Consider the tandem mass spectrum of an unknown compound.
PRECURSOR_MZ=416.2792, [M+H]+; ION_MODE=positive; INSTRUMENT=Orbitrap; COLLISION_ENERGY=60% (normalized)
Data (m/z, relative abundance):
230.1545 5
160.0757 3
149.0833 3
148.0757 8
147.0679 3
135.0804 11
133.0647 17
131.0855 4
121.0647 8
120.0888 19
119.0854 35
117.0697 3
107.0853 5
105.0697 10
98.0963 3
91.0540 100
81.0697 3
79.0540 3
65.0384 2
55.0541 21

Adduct [M+H]+ -> M = 416.2792 - 1.0073 = 415.2719 Da
Q: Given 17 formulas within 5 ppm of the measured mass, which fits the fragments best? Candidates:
C25H37NO4 -0.8 ppm, 93%
C19H38N5O3P +1.7 ppm, 90%
C18H34FN7O3 +2.9 ppm, 92%
Selected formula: C25H37NO4 (error -0.8 ppm, RDBE 8).
Annotated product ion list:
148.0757 C9H10NO+, loss of C16H28O3
135.0804 C9H11O+, loss of C16H27NO3
133.0647 C9H9O+, loss of C16H29NO3
121.0647 C8H9O+, loss of C17H29NO3
119.0854 C9H11+, loss of C16H27NO4
107.0853 C8H11+, loss of C17H27NO4
105.0697 C8H9+, loss of C17H29NO4
91.0540 C7H7+, loss of C18H31NO4; benzyl/tropylium
55.0541 C4H7+, loss of C21H31NO4
Molecule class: Benzene and substituted derivatives / Benzyl alcohols
So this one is salmeterol, C25H37NO4, with SMILES OCc1cc(C(O)CNCCCCCCOCCCCc2ccccc2)ccc1O.
